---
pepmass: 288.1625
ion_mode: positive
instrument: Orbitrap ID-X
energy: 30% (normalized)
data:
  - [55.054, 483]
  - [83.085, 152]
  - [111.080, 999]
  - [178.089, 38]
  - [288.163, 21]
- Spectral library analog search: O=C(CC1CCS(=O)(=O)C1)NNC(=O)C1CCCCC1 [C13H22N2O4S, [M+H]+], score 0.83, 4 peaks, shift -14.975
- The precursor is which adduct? [M+H]+
- Theoretical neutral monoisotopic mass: 287.1555
- Candidate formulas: C14H25NO3S (-1.0 ppm), C15H18FN5 (+2.1 ppm), C11H23F2NO5 (+2.8 ppm), C14H23ClFN3 (-4.3 ppm), C7H22FN7O2S (+4.4 ppm); 6 CHNOPSFCl formulas within 5 ppm
- Proposed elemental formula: C14H25NO3S
- Which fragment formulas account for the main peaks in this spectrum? 178.089 C7H16NO2S+; 111.080 C7H11O+; 83.085 C6H11+; 55.054 C4H7+
- What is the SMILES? CCCC1(C(=O)N2CCCC(S(C)(=O)=O)CC2)CC1
